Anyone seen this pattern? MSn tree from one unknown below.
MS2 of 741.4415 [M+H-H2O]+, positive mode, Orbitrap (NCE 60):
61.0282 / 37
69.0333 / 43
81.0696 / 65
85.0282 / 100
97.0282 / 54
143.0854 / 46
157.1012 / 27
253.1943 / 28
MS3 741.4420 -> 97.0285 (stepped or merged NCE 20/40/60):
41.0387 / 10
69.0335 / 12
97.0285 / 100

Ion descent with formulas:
C39H65O13+ -(C34H60O11)-> C5H5O2+
Q: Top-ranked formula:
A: C39H66O14
Q: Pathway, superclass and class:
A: Terpenoids; Steroids; Furostane steroids
Q: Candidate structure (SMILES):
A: OC1C(O)C(CO)OC(OC2CCC3(C)C(CCC4C3CCC3(C)C4C(O)C4OC(O)(CCC(C)C)C(C)C43)C2)C1OC1OC(CO)C(O)C(O)C1O
Q: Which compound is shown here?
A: Anemarrhenasaponin I
Q: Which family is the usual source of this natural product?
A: Asparagaceae
